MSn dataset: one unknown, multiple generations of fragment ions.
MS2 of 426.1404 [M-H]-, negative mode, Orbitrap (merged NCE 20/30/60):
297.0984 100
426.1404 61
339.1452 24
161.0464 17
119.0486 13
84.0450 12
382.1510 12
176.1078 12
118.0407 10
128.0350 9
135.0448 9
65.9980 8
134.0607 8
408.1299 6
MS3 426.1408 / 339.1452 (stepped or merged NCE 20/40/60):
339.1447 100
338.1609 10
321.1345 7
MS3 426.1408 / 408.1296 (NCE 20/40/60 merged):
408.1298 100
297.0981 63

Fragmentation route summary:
C20H20N5O6-, minus C2HNO3 gives C18H19N4O3-
C20H20N5O6-, minus H2O gives C20H18N5O5-
1. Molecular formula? C20H21N5O6
2. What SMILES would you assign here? NC1=NC(=O)C2C(CCc3ccc(C(=O)NC(CCC(=O)O)C(=O)O)cc3)=CN=C2N1
3. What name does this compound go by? Pemetrexed (disodium hemipenta
